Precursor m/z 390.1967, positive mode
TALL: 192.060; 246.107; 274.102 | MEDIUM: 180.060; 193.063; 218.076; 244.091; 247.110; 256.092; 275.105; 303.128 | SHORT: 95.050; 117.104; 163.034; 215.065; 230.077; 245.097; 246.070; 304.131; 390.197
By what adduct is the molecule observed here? [M+H]+. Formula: C19H27N5O2S. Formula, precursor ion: C19H28N5O2S+. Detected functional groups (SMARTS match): amide, piperidine, thiophene, pyrimidine. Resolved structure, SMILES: CCCNC(=O)CNC(=O)C1CCN(c2ncnc3sc(C)c(C)c23)CC1. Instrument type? Bruker timsTOF Pro 2. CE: 40 eV. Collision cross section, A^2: 189.7.
